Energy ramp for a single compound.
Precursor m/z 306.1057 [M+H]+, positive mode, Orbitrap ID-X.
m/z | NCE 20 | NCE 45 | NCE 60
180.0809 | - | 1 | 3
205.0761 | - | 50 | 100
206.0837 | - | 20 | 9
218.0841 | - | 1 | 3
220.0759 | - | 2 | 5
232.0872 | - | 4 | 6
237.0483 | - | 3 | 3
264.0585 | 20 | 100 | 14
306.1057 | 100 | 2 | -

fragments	264.0585 C15H10N3S+
formula	C18H15N3S
smiles	CCCSc1nnc2c3ccccc3c3ccccc3c2n1
